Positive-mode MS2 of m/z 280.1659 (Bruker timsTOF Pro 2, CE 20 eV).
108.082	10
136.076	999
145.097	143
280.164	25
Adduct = [M+H]+
Formula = C14H21N3O3
Precursor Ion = C14H22N3O3+
Groups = amide, alcohol, piperidine
Smiles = CC(C)c1[nH]ccc1C(=O)N1CCCC(O)(C(N)=O)C1
